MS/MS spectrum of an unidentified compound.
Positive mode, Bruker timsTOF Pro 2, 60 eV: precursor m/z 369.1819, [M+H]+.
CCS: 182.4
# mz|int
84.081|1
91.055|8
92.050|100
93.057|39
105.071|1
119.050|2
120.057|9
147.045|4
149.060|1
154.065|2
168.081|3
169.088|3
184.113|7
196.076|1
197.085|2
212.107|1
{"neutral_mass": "368.1736", "fragments": "184.113 C13H14N+, 120.057 C8H8O+, 93.057 C6H7N+, 92.050 C6H6N+, 91.055 C7H7+", "formula": "C21H24N2O4", "rdbe": "11", "smiles": "Cc1cc(C(=O)N2CCCC(C(=O)O)C2)cc(C)c1OCc1cccnc1"}
